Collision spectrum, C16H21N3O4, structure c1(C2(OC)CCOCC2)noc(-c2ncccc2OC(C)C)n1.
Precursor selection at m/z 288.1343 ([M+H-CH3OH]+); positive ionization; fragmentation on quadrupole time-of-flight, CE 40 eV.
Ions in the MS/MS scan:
ions = [
    (94.0296,100,"C5H4NO+"),
    (122.0244,58,"C6H4NO2+"),
    (216.0776,41,"C11H10N3O2+"),
    (112.0402,25),
    (123.0553,18,"C6H7N2O+"),
    (160.0890,9,"C9H10N3+"),
    (172.0870,6,"C10H10N3+"),
    (121.0379,5),
    (173.0714,4),
    (144.0676,4),
    (159.0555,4),
    (106.0676,4)
]
Collision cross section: 163.5
